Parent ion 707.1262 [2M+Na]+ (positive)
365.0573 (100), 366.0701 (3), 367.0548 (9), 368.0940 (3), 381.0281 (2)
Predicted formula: C17H14N2O4S. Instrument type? Bruker timsTOF Pro 2. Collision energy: 20 eV. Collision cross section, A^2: 248.0.
